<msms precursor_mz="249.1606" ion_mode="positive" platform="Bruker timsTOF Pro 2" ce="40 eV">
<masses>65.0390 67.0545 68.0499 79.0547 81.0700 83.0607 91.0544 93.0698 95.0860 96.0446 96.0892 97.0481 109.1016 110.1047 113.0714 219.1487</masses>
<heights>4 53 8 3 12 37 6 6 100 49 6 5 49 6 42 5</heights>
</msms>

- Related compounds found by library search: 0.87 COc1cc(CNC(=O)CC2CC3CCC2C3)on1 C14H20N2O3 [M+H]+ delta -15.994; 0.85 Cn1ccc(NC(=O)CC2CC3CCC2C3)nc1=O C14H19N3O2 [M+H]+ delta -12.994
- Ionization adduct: [M+H]+
- Molecular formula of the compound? C14H20N2O2
- Write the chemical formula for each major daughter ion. 219.1487 C13H19N2O+; 113.0714 C5H9N2O+; 109.1016 C8H13+; 95.0860 C7H11+; 93.0698 C7H9+; 83.0607 C4H7N2+; 81.0700 C6H9+; 67.0545 C5H7+
- What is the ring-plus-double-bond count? 6
- Translate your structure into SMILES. C1CC(c2noc(CC3CC4CCC3C4)n2)CO1
